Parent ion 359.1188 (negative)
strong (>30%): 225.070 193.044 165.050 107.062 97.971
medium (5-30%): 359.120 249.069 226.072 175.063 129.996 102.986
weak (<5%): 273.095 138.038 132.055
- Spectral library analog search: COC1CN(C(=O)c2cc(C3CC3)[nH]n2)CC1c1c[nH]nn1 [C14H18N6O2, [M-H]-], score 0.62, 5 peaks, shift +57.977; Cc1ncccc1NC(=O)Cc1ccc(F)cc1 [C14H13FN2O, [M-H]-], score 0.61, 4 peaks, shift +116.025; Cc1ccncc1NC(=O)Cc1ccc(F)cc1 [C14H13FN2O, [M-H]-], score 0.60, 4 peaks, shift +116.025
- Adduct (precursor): [M-H]-
- Elemental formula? C17H20N4O3S
- Putative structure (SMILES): COC(=O)c1sc(NC(=O)c2cc(C3CC3)[nH]n2)nc1C1CCCC1
- MS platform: Bruker timsTOF Pro 2
- CE: 40 eV
- Collision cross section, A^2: 196.7
